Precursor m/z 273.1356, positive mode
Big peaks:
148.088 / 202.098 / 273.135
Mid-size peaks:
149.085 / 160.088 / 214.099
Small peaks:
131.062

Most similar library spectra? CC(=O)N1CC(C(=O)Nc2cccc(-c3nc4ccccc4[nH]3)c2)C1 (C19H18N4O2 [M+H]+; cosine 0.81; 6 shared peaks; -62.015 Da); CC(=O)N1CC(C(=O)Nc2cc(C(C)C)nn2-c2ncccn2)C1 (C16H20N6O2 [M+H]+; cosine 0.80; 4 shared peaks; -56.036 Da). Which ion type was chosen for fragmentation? [M+H]+. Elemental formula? C14H16N4O2. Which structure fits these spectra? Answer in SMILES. CCc1cccnc1-c1noc(C2CN(C(C)=O)C2)n1. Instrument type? Bruker timsTOF Pro 2. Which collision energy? 20 eV. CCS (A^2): 161.7.
